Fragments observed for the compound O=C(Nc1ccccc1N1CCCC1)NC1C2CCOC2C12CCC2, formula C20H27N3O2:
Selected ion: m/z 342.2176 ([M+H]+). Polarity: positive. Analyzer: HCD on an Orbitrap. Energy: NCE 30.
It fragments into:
Major, above 30% of base peak at m/z 189.1023 [C11H13N2O+].
Moderate, 5-30% at m/z 163.1231 [C10H15N2+] 147.0554 [C8H7N2O+].
Minor, below 5% at m/z 342.2170 [C20H28N3O2+].
